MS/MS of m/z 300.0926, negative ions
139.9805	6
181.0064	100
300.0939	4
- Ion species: [M-H]-
- what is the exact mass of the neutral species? 301.0997
- Formulas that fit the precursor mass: C14H15N5OS (+0.5 ppm), C11H13F2N5O3 (+4.1 ppm), C11H21F2NO2S2 (+5.6 ppm), C15H16N3O2P (+6.2 ppm); 36 CHNOPSFCl formulas within 10 ppm
- Chemical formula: C14H15N5OS
- Note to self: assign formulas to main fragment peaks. 181.0064 C5H3N5OS-
- Present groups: thioether, benzene ring
- Translate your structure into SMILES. Cc1cccc(C(C)Sc2nnc3nc(O)c(C)nn23)c1
- Instrument: Bruker timsTOF Pro 2
- Which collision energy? 20 eV
- Collision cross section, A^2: 168.5
